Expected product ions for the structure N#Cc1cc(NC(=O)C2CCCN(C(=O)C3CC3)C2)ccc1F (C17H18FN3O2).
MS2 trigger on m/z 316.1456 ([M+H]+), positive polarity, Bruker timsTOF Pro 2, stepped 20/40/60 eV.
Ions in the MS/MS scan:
180.103 100 C10H14NO2+
84.082 78 C5H10N+
112.076 55 C6H10NO+
248.120 53 C13H15FN3O+
152.108 48 C9H14NO+
316.146 35 C17H19FN3O2+
69.034 10 C4H5O+
135.036 9 C7H4FN2+
219.094 6 C12H12FN2O+
163.030 6 C8H4FN2O+
230.110 6 C13H13FN3+
